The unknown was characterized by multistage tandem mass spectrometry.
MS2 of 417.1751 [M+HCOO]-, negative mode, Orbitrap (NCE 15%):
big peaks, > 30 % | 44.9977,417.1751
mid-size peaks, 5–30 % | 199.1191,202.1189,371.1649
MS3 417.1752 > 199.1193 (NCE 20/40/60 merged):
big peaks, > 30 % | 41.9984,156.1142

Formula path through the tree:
C18H24F3N4O4- -(C10H9F3O2)-> C8H15N4O2-
{"formula": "C17H23F3N4O2", "smiles": "NC(=O)NCC1CCCN(C(=O)NCCc2ccccc2C(F)(F)F)C1"}
